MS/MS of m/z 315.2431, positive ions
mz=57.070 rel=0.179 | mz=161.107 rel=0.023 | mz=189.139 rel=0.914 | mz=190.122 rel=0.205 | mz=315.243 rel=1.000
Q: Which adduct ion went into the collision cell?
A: [M+H]+
Q: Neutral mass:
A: 314.2358
Q: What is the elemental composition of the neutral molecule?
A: C20H30N2O
Q: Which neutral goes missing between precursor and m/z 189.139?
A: C8H14O
Q: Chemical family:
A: Organonitrogen compounds / N-arylamides
Q: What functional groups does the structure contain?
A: amide, pyridine
Q: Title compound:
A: N-{1H,2H,3H,5H,6H,7H,8H-CYCLOPENTA[B]QUINOLIN-9-YL}-2-PROPYLPENTANAMIDE
Q: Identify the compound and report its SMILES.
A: CCCC(CCC)C(=O)Nc1c2c(nc3c1CCC3)CCCC2
Q: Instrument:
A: Orbitrap ID-X
Q: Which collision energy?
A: stepped or merged NCE 20/45/60
